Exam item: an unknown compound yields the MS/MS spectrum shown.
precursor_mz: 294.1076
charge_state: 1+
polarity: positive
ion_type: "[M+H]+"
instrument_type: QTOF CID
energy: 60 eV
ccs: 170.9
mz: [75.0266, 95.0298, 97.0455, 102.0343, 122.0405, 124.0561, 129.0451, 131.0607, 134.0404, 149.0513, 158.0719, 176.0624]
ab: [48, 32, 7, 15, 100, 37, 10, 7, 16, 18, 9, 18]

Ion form [M+H]+; neutral M computed as 294.1076 - 1.0073 = 293.1003.
35 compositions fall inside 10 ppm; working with C14H16FN3OS (+1.7 ppm; RDBE 8).
Assign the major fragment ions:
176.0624 C9H7FN3+, loss of C5H10OS
97.0455 C6H6F+, loss of C8H11N3OS
95.0298 C6H4F+, loss of C8H13N3OS
75.0266 C3H7S+, loss of C11H10FN3O
Cleaved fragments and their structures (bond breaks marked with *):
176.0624 *Nc1cnn(-c2ccccc2F)c1
97.0455 *c1ccccc1F
95.0298 *c1ccccc1F
75.0266 *C(C)SC
Correct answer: CSC(C)CC(=O)Nc1cnn(-c2ccccc2F)c1 with formula C14H16FN3OS
Stereo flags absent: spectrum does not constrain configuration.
